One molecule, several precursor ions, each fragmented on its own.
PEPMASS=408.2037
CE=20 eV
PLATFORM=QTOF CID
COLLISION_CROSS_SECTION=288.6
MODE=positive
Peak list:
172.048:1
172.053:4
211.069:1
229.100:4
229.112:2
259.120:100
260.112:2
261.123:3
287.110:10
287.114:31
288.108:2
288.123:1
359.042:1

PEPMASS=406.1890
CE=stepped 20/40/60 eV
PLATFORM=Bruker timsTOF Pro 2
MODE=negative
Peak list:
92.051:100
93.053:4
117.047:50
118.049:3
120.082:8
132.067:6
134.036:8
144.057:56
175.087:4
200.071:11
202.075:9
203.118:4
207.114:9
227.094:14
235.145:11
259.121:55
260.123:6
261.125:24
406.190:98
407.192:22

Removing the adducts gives 407.1964 from 408.2037 as [M+H]+; 407.1963 from 406.1890 as [M-H]-.
Which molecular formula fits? C22H25N5O3. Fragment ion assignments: from the [M-H]- precursor, 261.125 C14H17N2O3-, 259.121 C13H15N4O2-, 227.094 C12H11N4O-, 200.071 C12H10NO2-, 144.057 C8H6N3-. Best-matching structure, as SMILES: c1ccc(C)c(C)c1NC(=O)CN(CCOC)C(=O)c1cnn(-c2ccccc2)n1.
